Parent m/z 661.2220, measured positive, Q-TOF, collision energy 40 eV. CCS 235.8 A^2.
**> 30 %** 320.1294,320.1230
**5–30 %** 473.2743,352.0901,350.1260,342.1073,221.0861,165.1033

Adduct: [2M+Na]+
Formula: C15H17N3O5
Smiles: CC(C)C(NC(=O)c1ccc(C(=O)O)o1)c1nc(C2CC2)no1
Name: 5-{[1-(3-cyclopropyl-1,2,4-oxadiazol-5-yl)-2-methylpropyl]carbamoyl}furan-2-carboxylic acid
